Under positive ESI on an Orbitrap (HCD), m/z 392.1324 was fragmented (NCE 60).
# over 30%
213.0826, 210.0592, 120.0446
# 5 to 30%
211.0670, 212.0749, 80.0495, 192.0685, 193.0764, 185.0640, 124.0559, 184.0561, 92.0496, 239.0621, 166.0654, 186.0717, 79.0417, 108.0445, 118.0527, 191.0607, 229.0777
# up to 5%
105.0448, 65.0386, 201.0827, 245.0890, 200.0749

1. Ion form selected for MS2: [M+H]+
2. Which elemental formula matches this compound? C21H15F2N5O
3. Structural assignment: N(C(=O)c1nnn(-c2ccccc2F)c1-c1ccncc1)c1cccc(F)c1C
